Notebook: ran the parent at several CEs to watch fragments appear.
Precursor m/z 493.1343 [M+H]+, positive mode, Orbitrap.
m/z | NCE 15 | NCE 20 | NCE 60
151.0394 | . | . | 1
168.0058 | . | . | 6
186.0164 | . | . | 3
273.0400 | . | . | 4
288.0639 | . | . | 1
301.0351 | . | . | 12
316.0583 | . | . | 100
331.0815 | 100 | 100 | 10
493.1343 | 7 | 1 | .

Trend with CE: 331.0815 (C17H15O7+) dominant early, 316.0583 (C16H12O7+) dominant late.
Neutral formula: C23H24O12
Ontology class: Flavonoids / Flavonoid glycosides
Biosynthetic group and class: Shikimates and Phenylpropanoids; Flavonoids
Give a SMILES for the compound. COc1cc(-c2cc(=O)c3c(O)c(OC)c(OC4OC(CO)C(O)C(O)C4O)cc3o2)ccc1O
Identity: jaceoside
